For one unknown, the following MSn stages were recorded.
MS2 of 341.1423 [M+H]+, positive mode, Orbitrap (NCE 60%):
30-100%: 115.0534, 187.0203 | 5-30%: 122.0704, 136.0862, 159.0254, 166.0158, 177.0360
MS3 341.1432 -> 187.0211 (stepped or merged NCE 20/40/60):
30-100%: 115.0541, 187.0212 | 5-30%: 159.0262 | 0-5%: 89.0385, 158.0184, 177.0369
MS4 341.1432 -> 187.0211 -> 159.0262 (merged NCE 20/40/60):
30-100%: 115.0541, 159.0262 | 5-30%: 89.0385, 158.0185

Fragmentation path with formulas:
C18H21N4OS+ -(C7H14N4)-> C11H7OS+ -(CO)-> C10H7S+
FORMULA: C18H20N4OS
SMILES: CC(C)C(Cn1nccn1)NC(=O)c1ccc(-c2ccsc2)cc1
